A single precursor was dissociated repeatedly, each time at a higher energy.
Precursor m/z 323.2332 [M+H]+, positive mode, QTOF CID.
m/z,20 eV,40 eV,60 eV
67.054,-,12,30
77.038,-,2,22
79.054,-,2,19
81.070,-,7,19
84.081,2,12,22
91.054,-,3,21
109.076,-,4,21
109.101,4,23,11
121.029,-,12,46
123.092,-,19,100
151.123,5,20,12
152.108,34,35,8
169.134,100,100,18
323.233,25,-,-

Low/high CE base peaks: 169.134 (C9H17N2O+) / 123.092 (C7H11N2+).
Assign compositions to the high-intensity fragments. 169.134 C9H17N2O+; 151.123 C9H15N2+; 123.092 C7H11N2+; 109.101 C8H13+; 109.076 C6H9N2+; 91.054 C7H7+; 81.070 C6H9+; 79.054 C6H7+. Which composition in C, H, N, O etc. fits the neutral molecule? C18H30N2O3. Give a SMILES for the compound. CCC1CC(Cc2nc(C3CCOC3C(C)(C)C)no2)CCO1.
